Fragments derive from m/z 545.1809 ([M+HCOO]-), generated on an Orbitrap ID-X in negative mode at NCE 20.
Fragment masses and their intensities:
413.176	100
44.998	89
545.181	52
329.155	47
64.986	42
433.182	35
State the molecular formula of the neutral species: C25H31F3O5S. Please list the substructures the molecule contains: ester, ketone, alcohol, thioether, steroid-type tetracycle. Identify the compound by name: Fluticasone propionate. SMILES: CCC(=O)OC1(C(=O)SCF)C(C)CC2C3CC(F)C4=CC(=O)C=CC4(C)C3(F)C(O)CC21C.
